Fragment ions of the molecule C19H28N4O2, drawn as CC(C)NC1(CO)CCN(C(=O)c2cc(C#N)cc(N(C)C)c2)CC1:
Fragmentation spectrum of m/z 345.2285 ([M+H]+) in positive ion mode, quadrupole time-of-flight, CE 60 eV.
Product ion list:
abundant (over 30%): 118.066 [C8H8N+], 130.054 [C8H6N2+], 145.077 [C9H9N2+], 159.092 [C10H11N2+]. less abundant (5 to 30%): 91.055, 104.050 [C7H6N+], 116.050 [C8H6N+], 117.058 [C8H7N+], 128.050 [C9H6N+], 129.046 [C8H5N2+], 143.061 [C9H7N2+], 157.076 [C10H9N2+], 173.072 [C10H9N2O+], 198.067 [C11H8N3O+], 199.074, 214.098 [C12H12N3O+].
CCS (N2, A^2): 188.6
